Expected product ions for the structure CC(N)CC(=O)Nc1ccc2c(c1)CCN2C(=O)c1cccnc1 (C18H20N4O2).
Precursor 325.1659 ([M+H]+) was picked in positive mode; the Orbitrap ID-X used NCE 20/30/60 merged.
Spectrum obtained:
big peaks (over 30%):
282.124 [C16H16N3O2+],108.044 [C6H6NO+],106.029 [C6H4NO+],240.113 [C14H14N3O+]
mid-size peaks (5 to 30%):
44.049 [C2H6N+],78.034 [C5H4N+],134.084 [C8H10N2+],133.076 [C8H9N2+],80.049 [C5H6N+],325.166 [C18H21N4O2+],223.087 [C14H11N2O+],264.113 [C16H14N3O+]
small peaks (up to 5%):
96.044,175.087 [C10H11N2O+],238.098 [C14H12N3O+]
